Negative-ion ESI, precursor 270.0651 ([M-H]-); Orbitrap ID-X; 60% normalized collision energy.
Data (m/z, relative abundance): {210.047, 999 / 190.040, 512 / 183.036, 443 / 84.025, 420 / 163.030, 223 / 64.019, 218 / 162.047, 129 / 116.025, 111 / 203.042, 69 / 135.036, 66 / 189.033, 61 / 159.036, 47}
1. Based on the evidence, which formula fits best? C12H9F4N3
2. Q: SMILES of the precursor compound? Fc1ccc2ncnc(NC3CC3C(F)(F)F)c2c1
